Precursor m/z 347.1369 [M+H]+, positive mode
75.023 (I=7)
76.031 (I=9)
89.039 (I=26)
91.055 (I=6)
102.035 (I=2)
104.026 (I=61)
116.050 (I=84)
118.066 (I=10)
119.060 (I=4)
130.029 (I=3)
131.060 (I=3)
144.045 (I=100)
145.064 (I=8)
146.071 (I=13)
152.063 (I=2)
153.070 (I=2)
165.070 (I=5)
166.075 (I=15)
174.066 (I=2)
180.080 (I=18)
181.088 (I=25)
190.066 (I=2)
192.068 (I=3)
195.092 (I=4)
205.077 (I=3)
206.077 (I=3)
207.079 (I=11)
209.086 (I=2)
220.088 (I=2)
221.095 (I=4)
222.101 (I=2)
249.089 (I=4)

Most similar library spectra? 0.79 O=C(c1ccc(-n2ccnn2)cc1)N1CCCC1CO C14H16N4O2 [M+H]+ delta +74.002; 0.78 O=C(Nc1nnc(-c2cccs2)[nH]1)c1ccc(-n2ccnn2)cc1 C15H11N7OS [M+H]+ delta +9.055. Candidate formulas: C14H23FN4OS2 (-0.3 ppm), C12H26O9S (-0.4 ppm), C17H14N8O (+1.6 ppm), C16H26O4S2 (+6.9 ppm); 79 CHNOPSFCl formulas within 10 ppm. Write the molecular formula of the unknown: C17H14N8O. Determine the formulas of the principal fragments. 181.088 C13H11N+; 180.080 C13H10N+; 146.071 C8H8N3+; 118.066 C8H8N+; 116.050 C8H6N+; 89.039 C7H5+; 76.031 C6H4+; 75.023 C6H3+. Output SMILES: Cc1cc(NC(=O)c2ccc(-n3ccnn3)cc2)ccc1-n1cnnn1. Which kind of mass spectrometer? Bruker timsTOF Pro 2. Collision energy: 40 eV. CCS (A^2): 197.0.
